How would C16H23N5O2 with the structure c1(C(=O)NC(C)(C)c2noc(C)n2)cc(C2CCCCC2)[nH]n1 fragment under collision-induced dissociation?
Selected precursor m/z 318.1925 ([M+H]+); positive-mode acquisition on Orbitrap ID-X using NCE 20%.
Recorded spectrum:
```text
125.0707/17 = C6H9N2O+
194.1288/100 = C10H16N3O+
195.1128/89
234.1604/70 = C13H20N3O+
318.1932/38 = C16H24N5O2+
```
